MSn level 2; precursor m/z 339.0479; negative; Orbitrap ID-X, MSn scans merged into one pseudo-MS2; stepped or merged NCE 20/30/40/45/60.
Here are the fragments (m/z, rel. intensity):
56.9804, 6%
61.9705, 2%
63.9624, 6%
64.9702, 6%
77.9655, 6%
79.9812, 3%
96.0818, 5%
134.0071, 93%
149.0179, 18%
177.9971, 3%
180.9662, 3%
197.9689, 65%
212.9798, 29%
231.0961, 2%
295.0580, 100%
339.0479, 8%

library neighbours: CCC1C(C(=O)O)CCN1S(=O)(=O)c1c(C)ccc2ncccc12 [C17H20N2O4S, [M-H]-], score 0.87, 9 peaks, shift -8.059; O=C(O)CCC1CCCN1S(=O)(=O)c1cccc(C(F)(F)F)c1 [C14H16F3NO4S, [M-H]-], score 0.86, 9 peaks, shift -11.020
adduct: [M-H]-
candidate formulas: C14H16N2O4S2 (+0.1 ppm), C17H13ClN4S (+0.7 ppm), C13H12N2O9 (+2.6 ppm), C13H11F2N4O3P (+4.4 ppm), C9H16F3O8P (+5.0 ppm); 60 CHNOPSFCl formulas within 5 ppm
formula: C14H16N2O4S2
fragments: 295.0580 C13H15N2O2S2-, 197.9689 C7H4NO2S2-, 134.0071 C7H4NS-
smiles: CCC1C(C(=O)O)CCN1S(=O)(=O)c1cnc2ccsc2c1
name: 2-ethyl-1-{thieno[3,2-b]pyridine-6-sulfonyl}pyrrolidine-3-carboxylic acid
